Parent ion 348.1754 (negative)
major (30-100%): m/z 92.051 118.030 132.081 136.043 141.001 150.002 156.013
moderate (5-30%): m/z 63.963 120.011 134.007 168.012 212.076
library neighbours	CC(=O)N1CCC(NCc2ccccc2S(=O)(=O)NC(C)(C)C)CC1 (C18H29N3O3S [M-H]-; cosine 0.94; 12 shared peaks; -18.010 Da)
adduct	[M-H]-
neutral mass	349.1824
candidate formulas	C18H27N3O2S (+0.8 ppm), C13H22F3N7O (-3.2 ppm), C10H23F4N7O2 (-6.5 ppm); 38 CHNOPSFCl formulas within 10 ppm
formula	C18H27N3O2S
fragments	156.013 C6H6NO2S-; 150.002 C7H4NOS-; 136.043 C4H10NO2S-; 132.081 C9H10N-; 92.051 C6H6N-
groups	secondary amine; nitrile; sulfonamide; benzene ring
smiles	CC(C)(C)NS(=O)(=O)c1ccccc1CNC1CCCC(C#N)C1
name	N-tert-butyl-2-{[(3-cyanocyclohexyl)amino]methyl}benzene-1-sulfonamide
instrument	Bruker timsTOF Pro 2
collision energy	60 eV
ccs	183.1
